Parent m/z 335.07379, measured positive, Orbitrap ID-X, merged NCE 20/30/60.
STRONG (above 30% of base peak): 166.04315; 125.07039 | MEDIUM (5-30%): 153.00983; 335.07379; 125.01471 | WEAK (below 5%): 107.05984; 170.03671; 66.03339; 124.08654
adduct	[M+H]+
precursor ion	C15H16ClN4OS+
fragments	166.04315 C7H8N3S+; 153.00983 C8H6ClO+; 125.01471 C7H6Cl+; 107.05984 C6H7N2+
formula	C15H15ClN4OS
rdbe	10
groups	amide; aniline nitrogen; benzene ring; pyrimidine; aryl chloride
smiles	Cc1ccc(C(=O)NC(=S)Nc2nc(C)cc(C)n2)c(Cl)c1
